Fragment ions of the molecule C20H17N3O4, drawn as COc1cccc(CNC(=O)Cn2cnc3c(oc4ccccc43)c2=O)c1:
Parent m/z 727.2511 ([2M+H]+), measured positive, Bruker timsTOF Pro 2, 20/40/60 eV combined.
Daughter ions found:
Mz 121.0661 Int 16 C8H9O+
Mz 187.0509 Int 5 C10H7N2O2+
Mz 199.0511 Int 20 C11H7N2O2+
Mz 227.0458 Int 76 C12H7N2O3+
Mz 364.1297 Int 100 C20H18N3O4+
